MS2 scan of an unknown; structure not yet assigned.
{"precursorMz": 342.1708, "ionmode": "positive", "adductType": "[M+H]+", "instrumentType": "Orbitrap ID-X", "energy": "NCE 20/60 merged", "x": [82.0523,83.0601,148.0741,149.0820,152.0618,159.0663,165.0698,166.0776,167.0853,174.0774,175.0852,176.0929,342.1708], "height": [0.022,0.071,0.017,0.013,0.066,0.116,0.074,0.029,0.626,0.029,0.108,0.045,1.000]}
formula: C21H19N5
smiles: Cc1nccn1-c1cc(NC(c2ccccc2)c2ccccc2)ncn1
